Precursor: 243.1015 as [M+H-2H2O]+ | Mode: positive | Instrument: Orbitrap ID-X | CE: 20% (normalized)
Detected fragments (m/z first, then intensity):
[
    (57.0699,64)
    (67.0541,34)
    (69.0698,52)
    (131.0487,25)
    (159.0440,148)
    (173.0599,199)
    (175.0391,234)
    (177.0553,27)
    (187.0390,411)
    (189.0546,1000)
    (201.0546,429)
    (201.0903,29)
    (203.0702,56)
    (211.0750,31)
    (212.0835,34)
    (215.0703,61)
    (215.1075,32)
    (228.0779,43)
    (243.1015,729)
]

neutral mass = 278.1154
precursor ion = C15H15O3+
fragments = 215.0703 C13H11O3+; 201.0546 C12H9O3+; 189.0546 C11H9O3+; 187.0390 C11H7O3+; 175.0391 C10H7O3+; 173.0599 C11H9O2+; 159.0440 C10H7O2+; 57.0699 C4H9+
neutral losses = C2H4 (ethylene) to 215.0703
diagnostic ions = 57.0699 = butyl cation
formula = C15H18O5
rdbe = 7
class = Coumarins and derivatives
np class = Shikimates and Phenylpropanoids / Coumarins
groups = alcohol; methoxy; benzene ring
name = Meranzin
smiles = C(O)(Cc1c(OC)ccc2ccc(=O)oc12)C(C)(C)O
